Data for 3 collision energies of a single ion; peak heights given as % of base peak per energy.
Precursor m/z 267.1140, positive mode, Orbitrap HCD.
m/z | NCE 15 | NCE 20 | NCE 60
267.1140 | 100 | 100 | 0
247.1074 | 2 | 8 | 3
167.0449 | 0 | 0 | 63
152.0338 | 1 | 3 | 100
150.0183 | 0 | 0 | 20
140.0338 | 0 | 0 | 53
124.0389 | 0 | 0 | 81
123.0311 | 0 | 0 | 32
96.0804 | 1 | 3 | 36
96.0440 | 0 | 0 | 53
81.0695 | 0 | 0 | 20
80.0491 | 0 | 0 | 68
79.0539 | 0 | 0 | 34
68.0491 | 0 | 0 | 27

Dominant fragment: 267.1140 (C13H16FN2O3+) at low energy, 152.0338 (C7H6NO3+) at high energy.
{"adduct": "[M+H]+", "fragments": "167.0449 C7H7N2O3+; 152.0338 C7H6NO3+; 150.0183 C7H4NO3+; 124.0389 C6H6NO2+; 123.0311 C6H5NO2+; 96.0804 C6H10N+; 96.0440 C5H6NO+; 81.0695 C6H9+", "formula": "C13H15FN2O3", "smiles": "C1CCC(F)C(NC(=O)c2cncc(C(=O)O)c2)C1"}
